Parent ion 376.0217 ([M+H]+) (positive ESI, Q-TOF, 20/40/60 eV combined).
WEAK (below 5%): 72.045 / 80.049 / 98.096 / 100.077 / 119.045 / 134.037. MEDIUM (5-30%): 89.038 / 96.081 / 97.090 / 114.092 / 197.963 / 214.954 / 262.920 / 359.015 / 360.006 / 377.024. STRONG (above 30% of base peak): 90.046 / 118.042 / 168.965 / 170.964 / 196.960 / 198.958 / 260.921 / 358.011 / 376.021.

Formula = C14H18BrNO4S
Smiles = CC1CN(S(=O)(=O)c2cc(Br)cc3c2OCC3)CC1CO
Name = [(3S,4S)-1-[(5-bromo-2,3-dihydro-1-benzofuran-7-yl)sulfonyl]-4-methylpyrrolidin-3-yl]methanol
